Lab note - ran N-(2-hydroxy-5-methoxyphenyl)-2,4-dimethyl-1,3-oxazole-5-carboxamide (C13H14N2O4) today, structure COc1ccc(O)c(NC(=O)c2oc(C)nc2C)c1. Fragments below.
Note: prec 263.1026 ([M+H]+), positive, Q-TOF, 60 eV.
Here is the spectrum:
65.0393:7[C5H5+] 67.0421:9[C4H5N+] 68.0496:100[C4H6N+] 84.0459:8[C4H6NO+] 95.0369:82[C5H5NO+] 95.0498:51[C6H7O+] 96.0452:31[C5H6NO+] 97.0527:19[C5H7NO+] 98.0608:56[C5H8NO+] 104.0504:17[C7H6N+] 107.0374:11[C6H5NO+] 110.0608:64[C6H8NO+] 123.0443:15[C7H7O2+] 133.0532:15[C8H7NO+] 138.0546:11[C7H8NO2+] 161.0465:7
